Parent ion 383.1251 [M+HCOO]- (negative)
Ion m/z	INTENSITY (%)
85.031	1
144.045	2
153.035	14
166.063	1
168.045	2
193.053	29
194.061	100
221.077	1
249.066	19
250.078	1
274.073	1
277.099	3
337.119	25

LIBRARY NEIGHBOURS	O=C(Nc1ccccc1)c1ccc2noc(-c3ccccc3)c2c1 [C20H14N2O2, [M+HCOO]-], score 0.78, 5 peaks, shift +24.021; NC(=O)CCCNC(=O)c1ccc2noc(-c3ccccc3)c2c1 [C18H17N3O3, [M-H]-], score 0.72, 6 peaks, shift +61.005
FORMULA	C19H18N2O4
FRAGMENTS	337.119 C19H17N2O4-; 249.066 C15H9N2O2-; 194.061 C13H8NO-; 193.053 C13H7NO-
GROUPS	amide; benzene ring
SMILES	O=C(NCC1COCCO1)c1ccc2noc(-c3ccccc3)c2c1
INSTRUMENT	Bruker timsTOF Pro 2
COLLISION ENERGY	40 eV
CCS	192.1
